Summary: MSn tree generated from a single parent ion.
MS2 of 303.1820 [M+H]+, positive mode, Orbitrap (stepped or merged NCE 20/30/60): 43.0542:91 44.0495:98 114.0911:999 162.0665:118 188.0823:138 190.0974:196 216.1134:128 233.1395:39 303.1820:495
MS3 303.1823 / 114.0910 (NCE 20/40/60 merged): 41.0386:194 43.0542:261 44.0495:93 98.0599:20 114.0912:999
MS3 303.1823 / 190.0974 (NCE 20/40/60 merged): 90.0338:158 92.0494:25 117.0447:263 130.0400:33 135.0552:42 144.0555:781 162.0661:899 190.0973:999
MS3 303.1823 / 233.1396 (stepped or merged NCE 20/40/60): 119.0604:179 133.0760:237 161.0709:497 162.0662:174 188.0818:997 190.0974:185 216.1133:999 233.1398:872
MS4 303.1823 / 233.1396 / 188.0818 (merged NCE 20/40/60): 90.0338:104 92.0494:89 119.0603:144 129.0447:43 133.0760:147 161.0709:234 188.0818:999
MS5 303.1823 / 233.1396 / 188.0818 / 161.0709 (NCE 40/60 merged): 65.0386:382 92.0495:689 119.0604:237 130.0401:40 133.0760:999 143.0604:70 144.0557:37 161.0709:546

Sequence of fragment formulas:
C16H23N4O2+, minus C10H11N3O gives C6H12NO+
C16H23N4O2+, minus C6H11NO gives C10H12N3O+
C16H23N4O2+, minus C4H6O gives C12H17N4O+, minus C2H7N gives C10H10N3O+, minus CHN gives C9H9N2O+
- Neutral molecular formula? C16H22N4O2
- What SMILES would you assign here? c12ccccc1n(CC)c(=O)c(NCCNC(=O)C(C)C)n2
